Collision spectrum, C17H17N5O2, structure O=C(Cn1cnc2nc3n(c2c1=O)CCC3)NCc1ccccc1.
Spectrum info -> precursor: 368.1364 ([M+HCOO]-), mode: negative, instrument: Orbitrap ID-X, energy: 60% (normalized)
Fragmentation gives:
intense at m/z 44.9976.
moderate at m/z 161.0455	175.0613.
